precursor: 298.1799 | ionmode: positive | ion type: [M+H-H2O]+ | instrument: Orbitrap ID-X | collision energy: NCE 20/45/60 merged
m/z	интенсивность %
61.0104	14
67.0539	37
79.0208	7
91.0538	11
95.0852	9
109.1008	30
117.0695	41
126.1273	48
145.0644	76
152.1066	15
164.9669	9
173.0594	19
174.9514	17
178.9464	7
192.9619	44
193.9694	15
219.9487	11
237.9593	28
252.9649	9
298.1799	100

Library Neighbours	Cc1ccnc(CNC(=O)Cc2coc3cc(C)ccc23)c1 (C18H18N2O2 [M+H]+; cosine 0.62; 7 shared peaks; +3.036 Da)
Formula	C19H25NO3
Diagnostic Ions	91.0538 = benzyl/tropylium
Smiles	O=C(O)C(CC(=O)N1CC2CCCCC2C1)Cc1ccccc1
Name	Mitiglinide
